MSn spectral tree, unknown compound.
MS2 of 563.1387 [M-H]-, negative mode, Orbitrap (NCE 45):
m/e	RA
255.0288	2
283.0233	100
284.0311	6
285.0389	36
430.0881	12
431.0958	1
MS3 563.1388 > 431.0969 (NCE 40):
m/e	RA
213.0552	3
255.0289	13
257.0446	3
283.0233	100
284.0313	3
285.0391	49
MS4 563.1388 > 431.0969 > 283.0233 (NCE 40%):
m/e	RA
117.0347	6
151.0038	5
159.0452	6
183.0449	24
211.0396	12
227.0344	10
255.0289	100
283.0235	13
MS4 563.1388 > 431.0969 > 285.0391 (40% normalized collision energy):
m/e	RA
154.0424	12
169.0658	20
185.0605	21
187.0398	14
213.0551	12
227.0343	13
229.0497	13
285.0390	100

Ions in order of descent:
C26H27O14- -(C5H8O4)-> C21H19O10- -(C6H12O4)-> C15H7O6-
C26H27O14- -(C5H8O4)-> C21H19O10- -(C6H10O4)-> C15H9O6-
FORMULA	C26H28O14
CLASS	Flavonoid glycosides
NAME	Kaenpferol 3-xyloside 7-rhamnoside
SMILES	CC1OC(Oc2cc(O)c3c(=O)c(OC4OCC(O)C(O)C4O)c(-c4ccc(O)cc4)oc3c2)C(O)C(O)C1O
